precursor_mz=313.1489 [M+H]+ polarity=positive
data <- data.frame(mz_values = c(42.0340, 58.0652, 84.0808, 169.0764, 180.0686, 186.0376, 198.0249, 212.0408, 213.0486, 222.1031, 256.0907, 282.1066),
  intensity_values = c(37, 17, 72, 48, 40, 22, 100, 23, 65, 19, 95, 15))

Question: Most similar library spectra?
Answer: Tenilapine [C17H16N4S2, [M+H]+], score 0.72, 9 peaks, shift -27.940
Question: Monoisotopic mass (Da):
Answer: 312.1409
Question: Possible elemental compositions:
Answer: C12H23F2N2O3P (+0.6 ppm), C14H21FN4OS (-1.2 ppm), C14H27ClFO2P (-1.6 ppm), C17H20N4S (+2.4 ppm), C8H21ClN8O3 (-2.9 ppm); 17 CHNOPSFCl formulas within 5 ppm
Question: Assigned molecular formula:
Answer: C17H20N4S
Question: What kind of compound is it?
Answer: Organoheterocyclic compounds > Benzodiazepines
Question: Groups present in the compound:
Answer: tertiary amine, aniline nitrogen, benzene ring, piperazine, thiophene
Question: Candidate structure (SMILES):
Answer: c12sc(C)cc1C(N1CCN(C)CC1)=Nc1ccccc1N2
Question: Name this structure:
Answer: olanzapine
Question: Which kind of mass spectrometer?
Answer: Orbitrap ID-X
Question: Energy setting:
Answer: NCE 60
